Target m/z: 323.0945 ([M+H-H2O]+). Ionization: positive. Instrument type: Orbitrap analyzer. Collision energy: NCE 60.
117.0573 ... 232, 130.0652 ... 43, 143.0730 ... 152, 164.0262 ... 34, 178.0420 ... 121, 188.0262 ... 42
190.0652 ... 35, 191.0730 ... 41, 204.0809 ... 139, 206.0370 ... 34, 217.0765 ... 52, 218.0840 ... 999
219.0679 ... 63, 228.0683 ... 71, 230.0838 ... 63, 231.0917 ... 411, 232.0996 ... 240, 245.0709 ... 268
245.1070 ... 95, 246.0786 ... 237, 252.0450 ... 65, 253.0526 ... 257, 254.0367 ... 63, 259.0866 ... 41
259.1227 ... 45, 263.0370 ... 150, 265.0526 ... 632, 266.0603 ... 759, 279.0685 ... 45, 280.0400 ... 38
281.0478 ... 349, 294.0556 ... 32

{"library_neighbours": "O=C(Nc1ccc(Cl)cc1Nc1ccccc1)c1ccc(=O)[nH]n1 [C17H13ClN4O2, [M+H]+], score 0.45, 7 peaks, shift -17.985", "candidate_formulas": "C19H17ClN2O2 (-0.2 ppm), C17H13FN4O3 (+1.8 ppm), C12H17ClN8S (-2.2 ppm), C13H12N10S (+3.2 ppm); 44 CHNOPSFCl formulas within 5 ppm", "formula": "C19H17ClN2O2", "name": "5-chloro-1-propyl-3-hydroxy-1,3-dihydro-3,3'-(1'H,2H)-bisindol-2-one", "smiles": "CCCN1C(=O)C(O)(c2c[nH]c3ccccc23)c2cc(Cl)ccc21"}
